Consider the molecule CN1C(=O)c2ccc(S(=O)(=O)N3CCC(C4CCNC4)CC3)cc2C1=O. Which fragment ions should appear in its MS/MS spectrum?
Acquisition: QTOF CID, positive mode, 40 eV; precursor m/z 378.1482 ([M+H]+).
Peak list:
m/z (Th):
82.066,83.073,84.081,94.065,96.081,108.081,109.089,109.102,110.096,111.105,122.097,124.112,136.112,137.121,153.139,160.040,188.045,224.003,267.045,378.148
relative abundance:
77,33,14,9,80,9,15,7,13,23,13,51,18,7,6,19,11,21,7,100
